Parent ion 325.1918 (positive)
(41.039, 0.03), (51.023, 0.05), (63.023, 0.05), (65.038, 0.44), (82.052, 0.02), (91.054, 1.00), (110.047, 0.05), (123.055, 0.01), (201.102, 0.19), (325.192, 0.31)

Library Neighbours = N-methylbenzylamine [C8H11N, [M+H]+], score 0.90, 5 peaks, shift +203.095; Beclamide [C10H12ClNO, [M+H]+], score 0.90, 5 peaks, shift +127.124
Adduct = [M+H]+
Neutral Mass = 324.1838
Formula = C20H24N2O2
Diagnostic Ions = 91.054 = benzyl/tropylium
Smiles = O=C(CCC1CCCC1)Nc1ncccc1OCc1ccccc1
Instrument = Orbitrap ID-X, MSn scans merged into one pseudo-MS2
Collision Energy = merged NCE 20/30/40/60
